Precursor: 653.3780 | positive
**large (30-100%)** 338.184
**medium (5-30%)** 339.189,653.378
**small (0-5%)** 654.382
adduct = [2M+Na]+
formula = C18H25N3O2
instrument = Bruker timsTOF Pro 2
collision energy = 20 eV
ccs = 265.9
